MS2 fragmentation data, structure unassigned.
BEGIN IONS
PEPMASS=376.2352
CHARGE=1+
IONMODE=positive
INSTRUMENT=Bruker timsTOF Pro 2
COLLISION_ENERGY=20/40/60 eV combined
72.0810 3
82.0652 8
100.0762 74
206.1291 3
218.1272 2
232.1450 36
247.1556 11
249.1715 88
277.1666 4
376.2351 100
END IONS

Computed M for [M+H]+: 376.2352 - 1.0073 = 375.2279
Accurate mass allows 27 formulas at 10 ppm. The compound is C19H29N5O3 (+2.4 ppm, 8 rings plus double bonds).
Interpreting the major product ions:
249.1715 C13H21N4O+, loss of C6H9NO2
247.1556 C13H19N4O+, loss of C6H11NO2
232.1450 C13H18N3O+, loss of C6H12N2O2
100.0762 C5H10NO+, loss of C14H20N4O2
82.0652 C5H8N+, loss of C14H22N4O3
Substructures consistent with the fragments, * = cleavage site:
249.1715 *N1CCC(c2nccc(N3CCOCC3)n2)CC1
247.1556 *N1CCC(c2nccc(N3CCOCC3)n2)CC1
232.1450 *CCC(CC*)c1nccc(N2CCOCC2)n1
100.0762 *C1NCCOC1C
Best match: CC1OCCNC1C(=O)N1CCC(c2nccc(N3CCOCC3)n2)CC1 [C19H29N5O3]
